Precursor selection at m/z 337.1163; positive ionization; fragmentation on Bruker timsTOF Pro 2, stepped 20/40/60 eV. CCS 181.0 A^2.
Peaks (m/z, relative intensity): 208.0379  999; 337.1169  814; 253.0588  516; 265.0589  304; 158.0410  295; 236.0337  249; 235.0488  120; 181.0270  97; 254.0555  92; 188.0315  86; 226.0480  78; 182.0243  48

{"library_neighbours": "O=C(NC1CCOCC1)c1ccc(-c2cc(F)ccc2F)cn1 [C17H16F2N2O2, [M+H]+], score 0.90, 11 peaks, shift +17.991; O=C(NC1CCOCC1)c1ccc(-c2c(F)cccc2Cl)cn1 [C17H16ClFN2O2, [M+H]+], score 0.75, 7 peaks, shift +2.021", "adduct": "[M+H]+", "candidate_formulas": "C17H15F3N2O2 (+1.4 ppm), C12H18F6N2S (-1.4 ppm), C13H22FN2O3PS (+5.2 ppm), C10H12F4N8O (+6.0 ppm), C9H20ClF3N6S (-6.1 ppm); 81 CHNOPSFCl formulas within 10 ppm", "formula": "C17H15F3N2O2", "fragments": "265.0589 C13H8F3N2O+, 253.0588 C12H8F3N2O+, 236.0337 C12H5F3NO+, 235.0488 C12H6F3N2+, 208.0379 C11H5F3N+", "smiles": "O=C(NC1CCOCC1)c1ccc(-c2ccc(F)c(F)c2F)cn1"}
